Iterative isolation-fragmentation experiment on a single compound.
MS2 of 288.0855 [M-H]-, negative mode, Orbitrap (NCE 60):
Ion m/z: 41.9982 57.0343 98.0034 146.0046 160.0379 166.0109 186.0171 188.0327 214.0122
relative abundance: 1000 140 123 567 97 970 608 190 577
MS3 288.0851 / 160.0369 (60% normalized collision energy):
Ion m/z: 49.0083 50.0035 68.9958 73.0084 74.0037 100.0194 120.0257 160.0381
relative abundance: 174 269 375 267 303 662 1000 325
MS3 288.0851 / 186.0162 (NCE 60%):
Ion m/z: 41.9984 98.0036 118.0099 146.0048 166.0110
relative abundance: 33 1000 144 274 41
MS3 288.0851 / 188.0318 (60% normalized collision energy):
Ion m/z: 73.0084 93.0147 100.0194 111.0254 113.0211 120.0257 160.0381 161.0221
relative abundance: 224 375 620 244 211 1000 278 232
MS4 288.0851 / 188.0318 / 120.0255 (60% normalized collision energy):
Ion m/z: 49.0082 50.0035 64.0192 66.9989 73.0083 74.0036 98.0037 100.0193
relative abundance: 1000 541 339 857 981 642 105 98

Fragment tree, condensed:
C13H13F3NO3-, minus C6H8O3 gives C7H5F3N-
Which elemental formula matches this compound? C13H14F3NO3
Proposed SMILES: CC(C)(C)OC(=O)Nc1cc(C=O)cc(C(F)(F)F)c1
